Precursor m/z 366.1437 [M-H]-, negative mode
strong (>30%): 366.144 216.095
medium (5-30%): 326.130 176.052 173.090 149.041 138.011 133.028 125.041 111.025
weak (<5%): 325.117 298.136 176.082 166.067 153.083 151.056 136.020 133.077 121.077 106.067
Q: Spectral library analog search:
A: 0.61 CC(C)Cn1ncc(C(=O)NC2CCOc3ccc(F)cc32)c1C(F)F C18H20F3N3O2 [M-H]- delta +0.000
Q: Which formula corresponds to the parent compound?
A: C18H20F3N3O2
Q: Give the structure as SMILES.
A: CC(C)Cn1ncc(C(=O)NC2c3cccc(F)c3OC2C)c1C(F)F
Q: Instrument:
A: Bruker timsTOF Pro 2
Q: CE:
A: stepped 20/40/60 eV
Q: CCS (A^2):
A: 187.4
